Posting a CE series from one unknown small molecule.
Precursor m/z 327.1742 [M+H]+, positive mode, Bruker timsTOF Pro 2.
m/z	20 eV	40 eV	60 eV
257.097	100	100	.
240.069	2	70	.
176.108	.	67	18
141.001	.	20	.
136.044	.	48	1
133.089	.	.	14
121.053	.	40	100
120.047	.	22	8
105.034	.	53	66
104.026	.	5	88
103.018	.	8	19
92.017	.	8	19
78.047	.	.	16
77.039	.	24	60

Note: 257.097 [C11H17N2O3S+] is the top peak at low CE, replaced by 121.053 [C7H7NO+] once the energy is high.
Formula	C16H26N2O3S
Smiles	CCN(CC)S(=O)(=O)c1ccc(C(=O)NC(C)(C)CC)cc1
